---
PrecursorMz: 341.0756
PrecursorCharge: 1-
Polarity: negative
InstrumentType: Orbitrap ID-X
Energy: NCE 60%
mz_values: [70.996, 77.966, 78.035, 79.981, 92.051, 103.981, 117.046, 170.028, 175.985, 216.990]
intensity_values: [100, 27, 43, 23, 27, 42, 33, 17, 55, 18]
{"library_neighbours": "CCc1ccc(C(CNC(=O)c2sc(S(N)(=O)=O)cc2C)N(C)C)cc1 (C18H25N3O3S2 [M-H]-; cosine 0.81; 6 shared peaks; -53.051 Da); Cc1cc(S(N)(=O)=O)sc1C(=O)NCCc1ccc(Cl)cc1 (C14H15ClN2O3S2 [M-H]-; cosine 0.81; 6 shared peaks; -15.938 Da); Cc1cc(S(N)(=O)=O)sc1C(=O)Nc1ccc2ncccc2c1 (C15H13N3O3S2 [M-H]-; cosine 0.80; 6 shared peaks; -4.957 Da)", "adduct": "[M-H]-", "neutral_mass": "342.0820", "formula": "C13H18N4O3S2", "smiles": "Cc1cc(S(N)(=O)=O)sc1C(=O)NCCCn1ccnc1C"}
